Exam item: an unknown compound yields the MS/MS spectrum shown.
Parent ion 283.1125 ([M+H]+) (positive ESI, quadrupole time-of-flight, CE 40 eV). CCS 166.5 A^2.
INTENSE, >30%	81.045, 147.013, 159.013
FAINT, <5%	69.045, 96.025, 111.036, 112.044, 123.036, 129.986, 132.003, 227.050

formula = C13H16ClFN4
smiles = CC(C)(C)n1cc(CNc2ncc(F)cc2Cl)cn1
